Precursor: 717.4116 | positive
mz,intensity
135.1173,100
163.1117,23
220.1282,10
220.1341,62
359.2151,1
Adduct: [2M+H]+
Formula: C19H26N4O3
Groups: amide
Smiles: O=C(CNC(=O)C12CC3CC(CC(C3)C1)C2)NCc1nc(C2CC2)no1
Name: 2-[(adamantan-1-yl)formamido]-N-[(3-cyclopropyl-1,2,4-oxadiazol-5-yl)methyl]acetamide
Instrument: Bruker timsTOF Pro 2
Collision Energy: 60 eV
Ccs: 264.7
